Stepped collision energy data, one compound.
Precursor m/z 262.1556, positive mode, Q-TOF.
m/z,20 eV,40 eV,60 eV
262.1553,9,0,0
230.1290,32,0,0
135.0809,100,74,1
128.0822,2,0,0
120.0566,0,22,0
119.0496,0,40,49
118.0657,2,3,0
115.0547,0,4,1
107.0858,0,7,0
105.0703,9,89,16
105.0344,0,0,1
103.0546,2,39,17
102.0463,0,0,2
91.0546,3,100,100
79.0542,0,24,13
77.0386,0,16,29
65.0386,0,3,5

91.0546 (C7H7+) becomes the base peak at high energy, while 135.0809 (C9H11O+) holds that role at low energy.
{"adduct": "[M+H]+", "fragments": "230.1290 C13H16N3O+; 135.0809 C9H11O+; 120.0566 C6H6N3+; 119.0496 C8H7O+; 105.0703 C8H9+; 103.0546 C8H7+; 91.0546 C7H7+; 79.0542 C6H7+", "formula": "C14H19N3O2", "smiles": "COCc1ccc(CNc2nnc(C(C)C)o2)cc1"}
